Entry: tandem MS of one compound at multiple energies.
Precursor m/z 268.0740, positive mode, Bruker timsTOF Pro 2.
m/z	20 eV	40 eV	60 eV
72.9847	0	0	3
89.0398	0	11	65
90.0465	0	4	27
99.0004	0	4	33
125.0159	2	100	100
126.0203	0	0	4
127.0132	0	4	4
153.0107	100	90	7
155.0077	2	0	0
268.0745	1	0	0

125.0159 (C7H6Cl+) becomes the base peak at high energy, while 153.0107 (C8H6ClO+) holds that role at low energy.
adduct	[M+H]+
fragments	153.0107 C8H6ClO+; 125.0159 C7H6Cl+; 89.0398 C7H5+
formula	C13H14ClNO3
smiles	C=CCN(CC(=O)O)C(=O)c1ccc(Cl)c(C)c1
